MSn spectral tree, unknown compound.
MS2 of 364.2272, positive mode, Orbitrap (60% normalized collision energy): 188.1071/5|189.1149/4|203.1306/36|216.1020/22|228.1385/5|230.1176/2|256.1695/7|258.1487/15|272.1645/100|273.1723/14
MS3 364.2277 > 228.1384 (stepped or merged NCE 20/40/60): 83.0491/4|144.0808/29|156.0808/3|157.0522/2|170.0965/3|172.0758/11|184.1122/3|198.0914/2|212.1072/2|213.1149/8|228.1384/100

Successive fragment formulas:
C24H30NO2+ -(C9H12O)-> C15H18NO+
- Note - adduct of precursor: [M+H]+
- Formula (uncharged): C24H29NO2
- Which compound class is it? Organoheterocyclic compounds > Quinolines and derivatives > Benzoquinolines
- SMILES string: CC1(C)CC(=O)C2=C(C1)NC1=C(C(=O)CC(C)(C)C1)C2Cc1ccccc1
